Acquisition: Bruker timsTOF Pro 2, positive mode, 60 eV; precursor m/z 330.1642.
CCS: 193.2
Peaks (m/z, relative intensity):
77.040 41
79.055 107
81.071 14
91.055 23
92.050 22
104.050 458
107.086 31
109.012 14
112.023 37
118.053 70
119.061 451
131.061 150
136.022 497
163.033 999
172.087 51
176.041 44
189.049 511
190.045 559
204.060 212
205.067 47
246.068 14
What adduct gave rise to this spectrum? [M+H]+. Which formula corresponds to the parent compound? C18H23N3OS. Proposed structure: CC(NC(=O)CCC1CCCC1)c1nc(-c2ccncc2)cs1. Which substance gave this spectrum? 3-cyclopentyl-N-{1-[4-(pyridin-4-yl)-1,3-thiazol-2-yl]ethyl}propanamide.
